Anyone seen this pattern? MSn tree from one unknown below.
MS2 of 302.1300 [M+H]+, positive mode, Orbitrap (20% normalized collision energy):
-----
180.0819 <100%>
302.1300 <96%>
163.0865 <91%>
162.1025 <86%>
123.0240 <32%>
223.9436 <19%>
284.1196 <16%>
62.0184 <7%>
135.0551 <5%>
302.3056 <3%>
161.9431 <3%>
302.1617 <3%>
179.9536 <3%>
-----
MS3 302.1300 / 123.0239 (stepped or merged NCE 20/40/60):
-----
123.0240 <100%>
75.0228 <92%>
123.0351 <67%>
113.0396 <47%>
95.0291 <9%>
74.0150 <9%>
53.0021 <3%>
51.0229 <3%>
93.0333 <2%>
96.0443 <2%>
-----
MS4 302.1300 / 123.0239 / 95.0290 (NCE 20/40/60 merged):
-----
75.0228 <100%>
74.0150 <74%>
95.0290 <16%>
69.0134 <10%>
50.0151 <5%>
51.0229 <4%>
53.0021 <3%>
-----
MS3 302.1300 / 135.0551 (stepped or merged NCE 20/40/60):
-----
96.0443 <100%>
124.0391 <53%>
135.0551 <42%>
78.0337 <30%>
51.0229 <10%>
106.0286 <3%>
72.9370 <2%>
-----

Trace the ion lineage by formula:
C16H17FN3O2+, minus C9H13N3O gives C7H4FO+, minus CO gives C6H4F+
C16H17FN3O2+, minus C9H10FNO gives C7H7N2O+
FORMULA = C16H16FN3O2
SMILES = c1(F)ccc(C(=O)NCCCNC(=O)c2ccccn2)cc1
